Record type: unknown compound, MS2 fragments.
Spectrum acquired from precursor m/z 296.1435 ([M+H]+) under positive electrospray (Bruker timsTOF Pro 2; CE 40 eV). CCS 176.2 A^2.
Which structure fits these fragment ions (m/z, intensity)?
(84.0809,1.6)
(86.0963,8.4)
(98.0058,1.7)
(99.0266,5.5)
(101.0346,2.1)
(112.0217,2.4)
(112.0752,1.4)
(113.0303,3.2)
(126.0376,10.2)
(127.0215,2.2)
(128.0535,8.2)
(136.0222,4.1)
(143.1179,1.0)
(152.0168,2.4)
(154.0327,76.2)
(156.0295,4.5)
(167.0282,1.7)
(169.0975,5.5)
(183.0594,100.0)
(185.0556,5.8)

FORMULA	C14H21N3O2S
GROUPS	amide, piperidine, thiazole
SMILES	CC(C)c1ncsc1C(=O)NCC(=O)N1CCCCC1
